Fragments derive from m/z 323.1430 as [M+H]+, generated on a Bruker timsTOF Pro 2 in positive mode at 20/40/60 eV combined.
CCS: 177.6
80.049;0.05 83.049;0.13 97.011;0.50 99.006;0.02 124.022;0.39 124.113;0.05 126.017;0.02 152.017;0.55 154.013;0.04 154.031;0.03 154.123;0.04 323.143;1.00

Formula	C16H22N2O3S
Fragments	152.017 C7H6NOS+; 124.022 C6H6NS+; 83.049 C5H7O+
Smiles	CCC1CN(C(=O)c2scnc2C2CC2)CC2(CCOC2)O1
Name	9-(4-cyclopropyl-1,3-thiazole-5-carbonyl)-7-ethyl-2,6-dioxa-9-azaspiro[4.5]decane
